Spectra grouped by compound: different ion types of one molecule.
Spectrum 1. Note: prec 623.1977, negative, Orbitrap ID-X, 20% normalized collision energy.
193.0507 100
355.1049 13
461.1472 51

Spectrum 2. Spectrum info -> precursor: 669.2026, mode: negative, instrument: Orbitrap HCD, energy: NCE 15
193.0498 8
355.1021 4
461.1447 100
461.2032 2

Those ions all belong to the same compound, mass 624.2050 from 623.1977 as [M-H]-, 624.2044 from 669.2026 as [M+HCOO]-.
Based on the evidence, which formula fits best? C29H36O15. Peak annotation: from the [M-H]- precursor, 461.1472 C23H25O10-; 355.1049 C16H19O9-; 193.0507 C10H9O4-. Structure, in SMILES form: COc1cc(C=CC(=O)OCc2ccc(OC3OC(CO)C(O)C(O)C3O)cc2)ccc1OC1OC(CO)C(O)C(O)C1O. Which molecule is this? Bletilloside A.
